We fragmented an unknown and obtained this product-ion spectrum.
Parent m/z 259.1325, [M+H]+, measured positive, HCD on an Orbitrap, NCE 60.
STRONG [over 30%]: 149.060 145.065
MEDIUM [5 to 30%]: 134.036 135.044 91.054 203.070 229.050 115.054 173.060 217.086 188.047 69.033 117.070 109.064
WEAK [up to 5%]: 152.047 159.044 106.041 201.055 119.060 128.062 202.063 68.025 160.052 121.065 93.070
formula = C16H18O3
name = 2-Methoxy-5-methyl-3-(2-methylbut-3-en-2-yl)chromen-4-one
smiles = c12c(C)cccc1oc(OC)c(C(C)(C)C=C)c2=O
